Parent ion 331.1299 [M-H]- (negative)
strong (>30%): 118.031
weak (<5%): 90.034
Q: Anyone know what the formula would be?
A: C17H20N2O5
Q: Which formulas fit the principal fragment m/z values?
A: 118.031 C7H4NO-
Q: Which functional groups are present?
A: carboxylic acid, amide, nitrile, benzene ring
Q: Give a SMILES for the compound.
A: c1cccc(OC(C)C(=O)N(CC(=O)O)C2CCOCC2)c1C#N
Q: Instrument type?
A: Bruker timsTOF Pro 2
Q: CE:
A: 20/40/60 eV combined
Q: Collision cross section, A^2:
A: 181.6
